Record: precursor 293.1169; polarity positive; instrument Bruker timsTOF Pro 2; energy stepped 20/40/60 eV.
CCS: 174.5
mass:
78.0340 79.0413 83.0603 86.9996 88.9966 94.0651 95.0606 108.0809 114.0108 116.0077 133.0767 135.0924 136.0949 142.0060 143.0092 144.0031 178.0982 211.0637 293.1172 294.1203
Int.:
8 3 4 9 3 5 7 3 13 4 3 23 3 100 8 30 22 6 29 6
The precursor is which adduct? [M+H]+
Composition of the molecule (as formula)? C14H17ClN4O
Enter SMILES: Cn1cc(C2CCCN2C(=O)c2cc(Cl)cn2C)cn1
